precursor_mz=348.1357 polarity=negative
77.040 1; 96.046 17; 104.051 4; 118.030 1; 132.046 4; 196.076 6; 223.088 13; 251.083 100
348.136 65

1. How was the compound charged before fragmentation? [M-H]-
2. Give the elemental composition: C20H19N3O3
3. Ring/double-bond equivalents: 13
4. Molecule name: 2,4-dimethyl-N-{[3-(phenylcarbamoyl)phenyl]methyl}-1,3-oxazole-5-carboxamide
5. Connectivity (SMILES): Cc1nc(C)c(C(=O)NCc2cccc(C(=O)Nc3ccccc3)c2)o1
6. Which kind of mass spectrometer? Bruker timsTOF Pro 2
7. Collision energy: stepped 20/40/60 eV
8. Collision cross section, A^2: 196.3
